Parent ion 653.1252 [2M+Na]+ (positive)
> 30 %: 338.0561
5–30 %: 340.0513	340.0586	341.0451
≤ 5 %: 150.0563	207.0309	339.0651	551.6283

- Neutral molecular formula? C14H15ClFNO4
- Precursor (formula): C28H30Cl2F2N2NaO8+
- Functional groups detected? carboxylic acid; amide; benzene ring; piperidine; aryl fluoride; aryl chloride
- Putative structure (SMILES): O=C(O)C1CCCN(C(=O)COc2ccc(F)c(Cl)c2)C1
- So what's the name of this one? 1-[2-(3-chloro-4-fluorophenoxy)acetyl]piperidine-3-carboxylic acid
- Which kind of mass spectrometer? Bruker timsTOF Pro 2
- Collision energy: 60 eV
- Collision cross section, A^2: 227.7
